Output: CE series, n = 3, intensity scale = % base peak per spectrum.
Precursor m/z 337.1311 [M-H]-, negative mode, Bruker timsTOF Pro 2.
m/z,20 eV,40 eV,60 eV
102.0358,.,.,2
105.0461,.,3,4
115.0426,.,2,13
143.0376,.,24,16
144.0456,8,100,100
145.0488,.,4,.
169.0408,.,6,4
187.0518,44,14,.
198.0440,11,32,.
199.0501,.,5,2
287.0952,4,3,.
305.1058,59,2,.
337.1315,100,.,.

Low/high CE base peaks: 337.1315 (C18H17N4O3-) / 144.0456 (C9H6NO-).
{"formula": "C18H18N4O3", "smiles": "c1cccc2[nH]c(C(=O)N3CC(OC)CC3c3ncc[nH]3)cc(=O)c12"}
